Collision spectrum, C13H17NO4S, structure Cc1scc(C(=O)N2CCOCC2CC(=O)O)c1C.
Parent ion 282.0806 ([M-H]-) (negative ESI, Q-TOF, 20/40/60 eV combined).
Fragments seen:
70.9966:8 96.0039:7[C5H4S-] 111.0277:53[C6H7S-] 155.0166:4 180.0481:12[C9H10NOS-] 198.0584:3[C9H12NO2S-] 238.0909:100[C12H16NO2S-] 282.0817:92[C13H16NO4S-]
